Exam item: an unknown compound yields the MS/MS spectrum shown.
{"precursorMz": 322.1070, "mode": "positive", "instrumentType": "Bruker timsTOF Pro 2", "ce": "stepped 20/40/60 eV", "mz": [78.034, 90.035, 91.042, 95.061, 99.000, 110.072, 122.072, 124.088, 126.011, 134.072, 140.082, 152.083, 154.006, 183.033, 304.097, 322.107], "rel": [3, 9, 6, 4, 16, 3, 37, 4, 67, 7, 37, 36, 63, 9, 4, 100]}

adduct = [M+H]+
formula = C14H16ClN5O2
smiles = Cc1c(Cl)cncc1C(=O)NCC1CCOC1c1ncn[nH]1
